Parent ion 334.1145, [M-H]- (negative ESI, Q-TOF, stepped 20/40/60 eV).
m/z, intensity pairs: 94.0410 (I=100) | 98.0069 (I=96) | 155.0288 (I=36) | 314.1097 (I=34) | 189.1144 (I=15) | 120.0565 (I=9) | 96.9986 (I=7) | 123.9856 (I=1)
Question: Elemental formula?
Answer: C15H18FN5OS
Question: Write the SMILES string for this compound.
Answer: c1sccc1NC(=O)N(C)CC1CC(F)CN1c1cccnn1
Question: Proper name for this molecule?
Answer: 3-{[(2S,4S)-4-fluoro-1-(pyridazin-3-yl)pyrrolidin-2-yl]methyl}-3-methyl-1-(thiophen-3-yl)urea
